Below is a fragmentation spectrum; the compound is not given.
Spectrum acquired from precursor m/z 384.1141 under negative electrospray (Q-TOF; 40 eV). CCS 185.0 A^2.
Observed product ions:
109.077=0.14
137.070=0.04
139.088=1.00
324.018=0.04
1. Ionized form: [M-H]-
2. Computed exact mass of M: 385.1209
3. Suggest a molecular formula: C18H19N5O3S
4. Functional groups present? aniline nitrogen, sulfonamide, benzene ring
5. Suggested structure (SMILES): O=S1(=O)c2cccc3cccc(c23)N1Cc1nnnn1CC1CCOCC1
